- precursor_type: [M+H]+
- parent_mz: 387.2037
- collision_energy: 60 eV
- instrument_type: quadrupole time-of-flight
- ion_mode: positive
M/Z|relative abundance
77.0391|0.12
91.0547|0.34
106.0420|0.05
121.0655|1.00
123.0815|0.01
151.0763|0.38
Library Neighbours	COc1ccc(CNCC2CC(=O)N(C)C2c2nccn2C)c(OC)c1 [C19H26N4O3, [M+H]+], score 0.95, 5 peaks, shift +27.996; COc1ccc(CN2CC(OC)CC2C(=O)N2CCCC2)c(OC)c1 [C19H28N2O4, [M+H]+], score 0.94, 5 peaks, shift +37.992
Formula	C20H26N4O4
Precursor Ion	C20H27N4O4+
Fragments	151.0763 C9H11O2+; 121.0655 C8H9O+; 91.0547 C7H7+
Diagnostic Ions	121.0655 = methoxybenzyl; 91.0547 = benzyl/tropylium; 77.0391 = phenyl
Smiles	COc1ccc(CN(CCO)Cc2nc(N)c3c(C)c(C)oc3n2)c(OC)c1
